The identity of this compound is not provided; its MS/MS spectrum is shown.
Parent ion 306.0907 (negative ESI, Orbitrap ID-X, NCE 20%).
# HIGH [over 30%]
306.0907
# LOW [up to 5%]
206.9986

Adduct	[M-H]-
Formula	C14H17N3O3S
Smiles	O=c1[nH]ccc2c(S(=O)(=O)N3CCCNCC3)cccc12
Name	Hydroxyfasudil
